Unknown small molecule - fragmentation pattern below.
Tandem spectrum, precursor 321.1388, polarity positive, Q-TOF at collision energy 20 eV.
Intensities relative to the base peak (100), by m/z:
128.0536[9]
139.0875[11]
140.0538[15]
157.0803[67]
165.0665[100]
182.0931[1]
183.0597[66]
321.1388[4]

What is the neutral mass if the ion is [M+H]+? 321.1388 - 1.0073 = 320.1315 Da.
Candidate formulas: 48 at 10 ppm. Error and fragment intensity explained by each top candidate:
C12H21FN4O3S -1.0 ppm, 100%
C15H20N4O2S +2.6 ppm, 100%
C13H25N2O3PS -2.6 ppm, 99%
C12H24N4O2S2 -7.9 ppm, 63%
Parsimony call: C15H20N4O2S (+2.6 ppm, RDBE 8) beats C12H21FN4O3S, which covers the fragments equally but needs more heteroatom kinds.
Observed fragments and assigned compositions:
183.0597 C8H11N2OS+, loss of C7H10N2O
165.0665 C8H9N2O2+, loss of C7H12N2S
157.0803 C7H13N2S+, loss of C8H8N2O2
140.0538 C7H10NS+, loss of C8H11N3O2
139.0875 C7H11N2O+, loss of C8H10N2OS
128.0536 C6H10NS+, loss of C9H11N3O2
Bond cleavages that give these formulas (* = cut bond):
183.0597 *C(=O)NCC(C)c1nc(C)cs1
165.0665 *C(=O)Nc1ccc(OC)nc1C
157.0803 *NCC(C)c1nc(C)cs1
140.0538 *CC(C)c1nc(C)cs1
The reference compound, COc1ccc(NC(=O)NCC(C)c2nc(C)cs2)c(C)n1, has the formula C15H20N4O2S.
